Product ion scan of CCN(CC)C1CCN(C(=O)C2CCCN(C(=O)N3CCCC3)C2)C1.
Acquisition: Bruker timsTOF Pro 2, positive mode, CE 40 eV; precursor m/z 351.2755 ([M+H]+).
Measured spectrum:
high (> 30 %) at m/z 169.134 [C9H17N2O+] 252.171 [C13H22N3O2+] 280.203 [C15H26N3O2+] 141.103 [C7H13N2O+] 209.129 [C11H17N2O2+].
mid (5–30 %) at m/z 98.061 [C5H8NO+] 126.129 [C8H16N+] 207.114 [C11H15N2O2+] 181.134 [C10H17N2O+] 84.082 [C5H10N+].
low (≤ 5 %) at m/z 179.119 [C10H15N2O+] 181.098 [C9H13N2O2+] 164.108 [C10H14NO+] 112.077 [C6H10NO+] 94.066 [C6H8N+] 98.098 [C6H12N+] 110.061 [C6H8NO+] 140.071 [C7H10NO2+] 82.066 [C5H8N+] 140.131 [C8H16N2+].
Ion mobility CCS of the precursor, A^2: 181.9
